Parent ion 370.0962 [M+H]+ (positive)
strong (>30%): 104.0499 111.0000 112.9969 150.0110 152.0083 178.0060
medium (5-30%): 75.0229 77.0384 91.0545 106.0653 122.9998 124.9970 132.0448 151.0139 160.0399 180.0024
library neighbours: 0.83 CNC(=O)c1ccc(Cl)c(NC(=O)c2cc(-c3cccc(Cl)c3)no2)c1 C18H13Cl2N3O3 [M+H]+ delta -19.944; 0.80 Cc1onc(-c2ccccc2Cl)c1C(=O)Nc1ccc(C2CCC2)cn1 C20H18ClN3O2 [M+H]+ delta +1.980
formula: C19H16ClN3O3
diagnostic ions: 77.0384 = phenyl
rdbe: 13
smiles: CNC(=O)c1cccc(NC(=O)c2cc(-c3cccc(Cl)c3)no2)c1C
name: 3-(3-chlorophenyl)-N-[2-methyl-3-(methylcarbamoyl)phenyl]-1,2-oxazole-5-carboxamide
instrument: Bruker timsTOF Pro 2
collision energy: 60 eV
ccs: 201.1
